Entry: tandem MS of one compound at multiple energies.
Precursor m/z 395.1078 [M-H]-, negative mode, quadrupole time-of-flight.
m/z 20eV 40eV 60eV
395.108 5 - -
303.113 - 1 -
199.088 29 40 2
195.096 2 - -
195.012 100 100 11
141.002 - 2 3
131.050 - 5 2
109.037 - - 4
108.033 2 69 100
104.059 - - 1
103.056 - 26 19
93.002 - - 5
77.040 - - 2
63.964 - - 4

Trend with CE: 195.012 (C9H7O3S-) dominant early, 108.033 (C5H4N2O-) dominant late.
fragments: 199.088 C12H11N2O-; 195.012 C9H7O3S-; 108.033 C5H4N2O-
formula: C21H20N2O4S
smiles: CCS(=O)(=O)c1ccccc1C(=O)Nc1ccc(Oc2ccc(C)cc2)nc1
name: 2-(ethanesulfonyl)-N-[6-(4-methylphenoxy)pyridin-3-yl]benzamide
